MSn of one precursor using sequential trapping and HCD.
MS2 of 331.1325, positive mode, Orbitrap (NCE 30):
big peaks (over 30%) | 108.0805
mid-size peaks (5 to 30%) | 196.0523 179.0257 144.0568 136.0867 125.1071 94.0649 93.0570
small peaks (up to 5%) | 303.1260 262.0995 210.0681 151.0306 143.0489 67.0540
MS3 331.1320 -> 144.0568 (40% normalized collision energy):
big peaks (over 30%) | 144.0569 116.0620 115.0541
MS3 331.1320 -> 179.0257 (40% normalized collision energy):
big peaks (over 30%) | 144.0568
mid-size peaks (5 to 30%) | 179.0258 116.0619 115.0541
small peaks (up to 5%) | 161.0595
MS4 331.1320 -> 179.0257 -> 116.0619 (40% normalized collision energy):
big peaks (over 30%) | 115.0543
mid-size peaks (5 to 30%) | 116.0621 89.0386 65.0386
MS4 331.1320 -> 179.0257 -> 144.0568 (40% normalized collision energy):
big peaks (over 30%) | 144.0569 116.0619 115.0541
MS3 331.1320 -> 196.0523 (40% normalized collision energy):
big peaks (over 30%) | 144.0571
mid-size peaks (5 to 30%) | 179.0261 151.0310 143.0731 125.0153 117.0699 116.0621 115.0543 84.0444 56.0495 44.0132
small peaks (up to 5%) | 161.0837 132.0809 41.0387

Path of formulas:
C17H20ClN4O+ -(C7H12N4)-> C10H8ClO+ -(CClO)-> C9H8+
C17H20ClN4O+ -(C7H12N4)-> C10H8ClO+ -(Cl)-> C10H8O+
C17H20ClN4O+ -(C7H9N3)-> C10H11ClNO+
- Selected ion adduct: [M+H]+
- Which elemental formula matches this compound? C17H19ClN4O
- Annotated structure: Cn1nnc2c1CCC(NC(=O)C1CC1c1ccc(Cl)cc1)C2
